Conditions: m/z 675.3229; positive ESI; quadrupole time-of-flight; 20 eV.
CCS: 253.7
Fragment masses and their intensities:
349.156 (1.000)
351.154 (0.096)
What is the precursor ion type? [2M+Na]+
Give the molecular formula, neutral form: C16H26N2O3S
